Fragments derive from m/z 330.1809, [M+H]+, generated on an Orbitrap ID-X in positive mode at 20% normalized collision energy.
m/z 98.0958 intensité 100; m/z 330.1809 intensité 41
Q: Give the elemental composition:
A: C18H23N3O3
Q: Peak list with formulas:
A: 98.0958 C6H12N+
Q: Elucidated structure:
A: CCOC(=O)c1[nH]c2ccccc2c1NC(=O)CN1CCCCC1
